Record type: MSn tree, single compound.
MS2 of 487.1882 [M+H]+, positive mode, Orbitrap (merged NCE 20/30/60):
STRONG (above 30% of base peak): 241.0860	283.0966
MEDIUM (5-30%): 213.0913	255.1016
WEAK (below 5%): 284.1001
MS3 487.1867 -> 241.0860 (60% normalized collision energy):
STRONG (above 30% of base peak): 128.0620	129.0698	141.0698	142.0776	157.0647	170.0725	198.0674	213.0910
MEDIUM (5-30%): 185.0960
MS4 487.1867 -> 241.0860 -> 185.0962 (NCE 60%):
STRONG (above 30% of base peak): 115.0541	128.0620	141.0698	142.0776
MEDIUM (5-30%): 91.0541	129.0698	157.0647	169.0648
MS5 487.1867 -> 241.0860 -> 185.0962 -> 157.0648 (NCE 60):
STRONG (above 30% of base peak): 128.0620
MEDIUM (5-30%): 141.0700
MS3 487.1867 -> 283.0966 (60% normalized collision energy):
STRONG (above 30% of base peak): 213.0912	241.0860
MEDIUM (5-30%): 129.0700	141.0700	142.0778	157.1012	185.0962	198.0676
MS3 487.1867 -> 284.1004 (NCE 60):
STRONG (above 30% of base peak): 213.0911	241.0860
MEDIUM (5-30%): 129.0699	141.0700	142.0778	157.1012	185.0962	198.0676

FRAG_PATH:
C28H27N2O6+ -(C13H14N2O3)-> C15H13O3+ -(C2O2)-> C13H13O+ -(C2H4)-> C11H9O+
C28H27N2O6+ -(C11H12N2O2)-> C17H15O4+
Formula	C28H26N2O6
Class	Phenylpropanoids and polyketides > Coumarins and derivatives
Smiles	Cc1oc2cc3oc(=O)c(CCC(=O)NC(Cc4c[nH]c5ccccc45)C(=O)O)c(C)c3cc2c1C
Name	EiM07-28450
